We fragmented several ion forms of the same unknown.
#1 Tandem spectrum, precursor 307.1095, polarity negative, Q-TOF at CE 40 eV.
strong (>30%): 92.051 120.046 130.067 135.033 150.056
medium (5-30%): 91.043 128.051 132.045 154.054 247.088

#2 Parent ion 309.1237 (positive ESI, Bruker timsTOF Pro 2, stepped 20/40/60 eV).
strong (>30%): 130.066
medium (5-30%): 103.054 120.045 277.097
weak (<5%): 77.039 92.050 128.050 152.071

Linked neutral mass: 308.1168 from 307.1095 as [M-H]-; 308.1164 from 309.1237 as [M+H]+
formula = C18H16N2O3
fragments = from the [M-H]- precursor, 150.056 C8H8NO2-; 135.033 C7H5NO2-; 130.067 C9H8N-; 120.046 C7H6NO-; 92.051 C6H6N-
smiles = COC(=O)c1ccccc1NC(=O)Cc1c[nH]c2ccccc12
